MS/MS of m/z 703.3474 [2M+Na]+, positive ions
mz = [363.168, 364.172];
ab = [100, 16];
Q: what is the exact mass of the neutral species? 340.1787. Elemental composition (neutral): C20H24N2O3. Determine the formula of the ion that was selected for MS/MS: C40H48N4NaO6+. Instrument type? Bruker timsTOF Pro 2. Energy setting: 20 eV. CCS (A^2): 273.1.
